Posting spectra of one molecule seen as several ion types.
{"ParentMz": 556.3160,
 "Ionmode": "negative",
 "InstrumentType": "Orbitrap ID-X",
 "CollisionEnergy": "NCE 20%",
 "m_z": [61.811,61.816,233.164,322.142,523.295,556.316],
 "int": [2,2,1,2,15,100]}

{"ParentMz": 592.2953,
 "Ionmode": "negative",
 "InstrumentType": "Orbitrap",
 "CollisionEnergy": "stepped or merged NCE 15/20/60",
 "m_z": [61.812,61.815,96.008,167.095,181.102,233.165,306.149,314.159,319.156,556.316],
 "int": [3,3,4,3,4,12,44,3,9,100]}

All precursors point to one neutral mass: 557.3233 from 556.3160 as [M-H]-, 557.3259 from 592.2953 as [M+Cl]-.
Which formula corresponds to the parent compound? C34H43N3O4. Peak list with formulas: from the [M+Cl]- precursor, 556.316 C34H42N3O4-; 181.102 C14H13-; 96.008 C4H2NO2-. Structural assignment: Cc1cc(CCCC(CC(=O)NO)C(=O)NC(C(=O)NC(C)c2ccccc2)C(C)(C)C)ccc1-c1ccccc1.
